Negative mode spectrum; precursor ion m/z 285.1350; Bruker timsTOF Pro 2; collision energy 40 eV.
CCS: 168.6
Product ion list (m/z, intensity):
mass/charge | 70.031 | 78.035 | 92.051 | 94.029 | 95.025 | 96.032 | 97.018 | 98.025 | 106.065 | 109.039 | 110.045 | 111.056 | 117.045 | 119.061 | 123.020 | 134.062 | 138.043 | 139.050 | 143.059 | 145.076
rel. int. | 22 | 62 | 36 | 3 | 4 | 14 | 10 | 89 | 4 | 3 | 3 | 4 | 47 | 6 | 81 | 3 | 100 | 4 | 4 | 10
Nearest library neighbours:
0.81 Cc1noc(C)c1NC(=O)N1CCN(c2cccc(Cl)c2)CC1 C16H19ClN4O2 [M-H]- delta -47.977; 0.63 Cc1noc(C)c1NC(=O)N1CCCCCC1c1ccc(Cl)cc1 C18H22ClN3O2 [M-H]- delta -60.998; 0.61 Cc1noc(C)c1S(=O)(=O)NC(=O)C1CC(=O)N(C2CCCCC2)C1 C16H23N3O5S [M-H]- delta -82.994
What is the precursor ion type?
[M-H]-
Suggest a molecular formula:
C15H18N4O2
From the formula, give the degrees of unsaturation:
9
Compound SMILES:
Cc1noc(C)c1NC(=O)N(Cc1cccnc1)C1CC1
Library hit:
1-cyclopropyl-3-(3,5-dimethyl-1,2-oxazol-4-yl)-1-[(pyridin-3-yl)methyl]urea
